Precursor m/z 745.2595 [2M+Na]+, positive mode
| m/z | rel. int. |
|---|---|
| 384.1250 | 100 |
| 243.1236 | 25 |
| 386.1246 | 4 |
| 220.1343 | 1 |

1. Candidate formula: C19H23NO4S
2. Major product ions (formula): 384.1250 C19H23NNaO4S+
3. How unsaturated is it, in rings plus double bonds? 9
4. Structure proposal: CC1CCCCC1NC(=O)c1ccc(CS(=O)(=O)c2ccccc2)o1
5. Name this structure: 5-[(benzenesulfonyl)methyl]-N-(2-methylcyclohexyl)furan-2-carboxamide
6. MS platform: Bruker timsTOF Pro 2
7. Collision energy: 60 eV
8. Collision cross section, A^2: 271.8
